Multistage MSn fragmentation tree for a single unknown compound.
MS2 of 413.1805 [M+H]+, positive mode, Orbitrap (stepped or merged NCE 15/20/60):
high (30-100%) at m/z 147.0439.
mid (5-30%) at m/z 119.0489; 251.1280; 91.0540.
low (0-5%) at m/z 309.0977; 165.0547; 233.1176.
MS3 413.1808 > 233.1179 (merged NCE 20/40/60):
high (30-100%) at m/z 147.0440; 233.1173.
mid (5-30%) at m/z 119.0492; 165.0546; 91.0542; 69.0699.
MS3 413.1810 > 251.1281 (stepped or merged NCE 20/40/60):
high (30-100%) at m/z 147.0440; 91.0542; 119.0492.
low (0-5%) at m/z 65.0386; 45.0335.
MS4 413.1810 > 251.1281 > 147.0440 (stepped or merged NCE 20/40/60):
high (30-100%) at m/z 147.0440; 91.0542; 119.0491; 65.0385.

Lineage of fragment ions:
C20H29O9+ -(C6H12O6)-> C14H17O3+
C20H29O9+ -(C6H10O5)-> C14H19O4+ -(C5H12O2)-> C9H7O2+
{"formula": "C20H28O9", "np_class": "Shikimates and Phenylpropanoids > Phenylpropanoids (C6-C3)", "smiles": "CC(CC(C)OC1OC(CO)C(O)C(O)C1O)OC(=O)C=Cc1ccc(O)cc1"}
